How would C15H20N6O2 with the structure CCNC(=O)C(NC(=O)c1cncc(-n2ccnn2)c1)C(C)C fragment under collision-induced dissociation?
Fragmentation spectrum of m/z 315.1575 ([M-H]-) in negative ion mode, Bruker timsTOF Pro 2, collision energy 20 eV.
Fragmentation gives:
major (30-100%): m/z 169.099 [C8H13N2O2-], 287.152, 315.158 [C15H19N6O2-]
moderate (5-30%): m/z 126.044, 145.052 [C7H5N4-]
minor (0-5%): m/z 117.046 [C7H5N2-], 141.103 [C7H13N2O-], 242.093, 270.101 [C13H12N5O2-]
CCS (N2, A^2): 179.5
